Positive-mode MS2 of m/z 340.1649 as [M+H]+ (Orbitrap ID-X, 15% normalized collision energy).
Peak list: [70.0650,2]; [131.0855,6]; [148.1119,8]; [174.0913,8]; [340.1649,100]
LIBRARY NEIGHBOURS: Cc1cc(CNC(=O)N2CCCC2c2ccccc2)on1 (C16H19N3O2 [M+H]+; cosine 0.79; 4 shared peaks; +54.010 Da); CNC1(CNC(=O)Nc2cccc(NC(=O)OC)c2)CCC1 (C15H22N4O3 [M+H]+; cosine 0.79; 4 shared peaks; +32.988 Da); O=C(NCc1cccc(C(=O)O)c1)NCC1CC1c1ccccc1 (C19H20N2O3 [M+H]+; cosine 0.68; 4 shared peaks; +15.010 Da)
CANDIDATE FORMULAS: C19H21N3O3 (-2.0 ppm), C11H23ClFN7O2 (-2.8 ppm), C12H26FN5OS2 (+4.0 ppm), C12H21N9OS (-4.0 ppm), C9H22ClF4N7 (+4.4 ppm); 23 CHNOPSFCl formulas within 5 ppm
FORMULA: C19H21N3O3
FRAGMENTS: 174.0913 C11H12NO+; 148.1119 C10H14N+; 131.0855 C10H11+
SMILES: N1(C(=O)Nc2ccc(OCC(N)=O)cc2)CCCC1c1ccccc1
